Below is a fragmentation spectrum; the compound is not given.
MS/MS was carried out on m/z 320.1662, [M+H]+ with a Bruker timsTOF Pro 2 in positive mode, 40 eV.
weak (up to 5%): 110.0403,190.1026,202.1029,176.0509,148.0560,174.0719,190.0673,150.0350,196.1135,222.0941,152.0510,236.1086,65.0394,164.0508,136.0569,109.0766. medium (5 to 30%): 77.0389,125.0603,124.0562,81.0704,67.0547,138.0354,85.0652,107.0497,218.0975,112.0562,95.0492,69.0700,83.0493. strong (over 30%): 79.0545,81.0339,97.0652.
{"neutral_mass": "319.1584", "precursor_ion": "C18H23FNO3+", "fragments": "124.0562 C7H7FN+; 97.0652 C6H9O+; 81.0339 C5H5O+; 79.0545 C6H7+; 77.0389 C6H5+", "diagnostic_ions": "77.0389 = phenyl", "formula": "C18H22FNO3", "rdbe": "8", "name": "(1S,2R,4R)-N-(3-fluorophenyl)-N-(oxan-4-yl)-7-oxabicyclo[2.2.1]heptane-2-carboxamide", "smiles": "O=C(C1CC2CCC1O2)N(c1cccc(F)c1)C1CCOCC1"}
